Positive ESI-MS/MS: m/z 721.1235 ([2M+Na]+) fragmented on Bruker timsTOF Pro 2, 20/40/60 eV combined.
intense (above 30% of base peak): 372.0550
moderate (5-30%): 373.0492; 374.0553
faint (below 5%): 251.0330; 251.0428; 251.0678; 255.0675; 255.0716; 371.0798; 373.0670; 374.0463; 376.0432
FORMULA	C14H15N5O2S2
SMILES	CNS(=O)(=O)CCNc1nc(-c2ccccn2)nc2sccc12
